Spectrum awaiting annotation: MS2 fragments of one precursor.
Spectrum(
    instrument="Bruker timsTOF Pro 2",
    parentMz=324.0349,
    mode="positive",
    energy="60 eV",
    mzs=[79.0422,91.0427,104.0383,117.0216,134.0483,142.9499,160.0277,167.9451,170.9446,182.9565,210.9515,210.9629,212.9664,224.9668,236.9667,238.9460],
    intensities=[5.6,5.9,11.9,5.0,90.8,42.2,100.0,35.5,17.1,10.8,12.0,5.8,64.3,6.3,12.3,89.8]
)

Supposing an [M+H]+ ion, M works out to 324.0349 - 1.0073 = 323.0276 Da.
Elemental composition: C13H14BrN3O2, +2.1 ppm, RDBE 8.
Identify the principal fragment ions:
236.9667 C9H6BrN2O+, loss of C4H9NO
224.9668 C8H6BrN2O+, loss of C5H9NO
212.9664 C7H6BrN2O+, loss of C6H9NO
210.9515 C7H4BrN2O+, loss of C6H11NO
182.9565 C6H4BrN2+, loss of C7H11NO2
167.9451 C6H3BrN+, loss of C7H12N2O2
134.0483 C7H6N2O+, loss of C6H9BrNO
104.0383 C6H4N2+, loss of C7H11BrNO2
91.0427 C6H5N+, loss of C7H10BrN2O2
Spectrum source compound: C(N)(=O)CC1(CNc2nc3cc(Br)ccc3o2)CC1, C13H14BrN3O2.
